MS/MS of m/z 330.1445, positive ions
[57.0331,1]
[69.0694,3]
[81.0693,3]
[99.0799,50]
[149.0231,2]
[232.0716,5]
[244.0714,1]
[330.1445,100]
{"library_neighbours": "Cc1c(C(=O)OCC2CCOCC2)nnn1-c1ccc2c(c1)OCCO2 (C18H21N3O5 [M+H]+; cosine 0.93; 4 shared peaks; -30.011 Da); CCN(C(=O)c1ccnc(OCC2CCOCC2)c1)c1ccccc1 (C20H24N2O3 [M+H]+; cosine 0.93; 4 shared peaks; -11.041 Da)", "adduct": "[M+H]+", "neutral_mass": "329.1376", "candidate_formulas": "C14H23ClF3NO2 (+0.9 ppm), C17H19N3O4 (-1.0 ppm), C10H16FN9O3 (+3.7 ppm), C11H25Cl2N5O2 (-4.0 ppm), C8H18F3N9S (+4.3 ppm); 23 CHNOPSFCl formulas within 5 ppm", "formula": "C17H19N3O4", "precursor_ion": "C17H20N3O4+", "fragments": "232.0716 C11H10N3O3+; 99.0799 C6H11O+", "groups": "amide, benzene ring, pyrazole", "smiles": "O=C(Nc1cnn(CC2CCOCC2)c1)c1ccc2c(c1)OCO2", "instrument": "Orbitrap ID-X", "collision_energy": "NCE 20%"}
